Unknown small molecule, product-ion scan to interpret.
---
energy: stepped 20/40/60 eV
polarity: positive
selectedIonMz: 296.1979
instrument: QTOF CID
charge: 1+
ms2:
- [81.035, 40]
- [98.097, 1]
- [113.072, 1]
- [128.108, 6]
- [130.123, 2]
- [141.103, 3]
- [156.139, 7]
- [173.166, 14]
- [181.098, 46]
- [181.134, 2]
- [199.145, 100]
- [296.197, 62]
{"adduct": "[M+H]+", "formula": "C15H25N3O3", "smiles": "CC1CN(CCCNC(=O)NCc2ccco2)CC(C)O1"}
